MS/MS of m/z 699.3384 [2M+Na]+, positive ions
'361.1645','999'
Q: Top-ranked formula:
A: C19H22N4O2
Q: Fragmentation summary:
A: 361.1645 C19H22N4NaO2+
Q: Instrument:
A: Bruker timsTOF Pro 2
Q: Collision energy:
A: 60 eV
Q: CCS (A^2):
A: 250.7
